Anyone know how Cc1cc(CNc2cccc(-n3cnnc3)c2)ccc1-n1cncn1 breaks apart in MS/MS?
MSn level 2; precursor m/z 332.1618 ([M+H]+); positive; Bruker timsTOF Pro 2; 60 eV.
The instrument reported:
tall: 118.065 [C8H8N+] 133.064 145.076 160.075 [C8H8N4+] | medium: 91.042 [C6H5N+] 91.055 [C7H7+] 117.058 [C8H7N+] 131.061
Ion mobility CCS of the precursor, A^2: 171.4
